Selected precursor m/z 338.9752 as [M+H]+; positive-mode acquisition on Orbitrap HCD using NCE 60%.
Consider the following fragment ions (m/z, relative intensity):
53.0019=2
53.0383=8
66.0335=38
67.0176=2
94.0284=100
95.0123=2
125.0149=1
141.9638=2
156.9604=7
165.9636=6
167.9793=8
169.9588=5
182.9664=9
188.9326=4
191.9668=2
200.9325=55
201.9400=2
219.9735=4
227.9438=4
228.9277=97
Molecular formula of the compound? C14H8Cl2N2O2S. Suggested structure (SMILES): O=C(NN=Cc1ccoc1)c1sc2cccc(Cl)c2c1Cl.
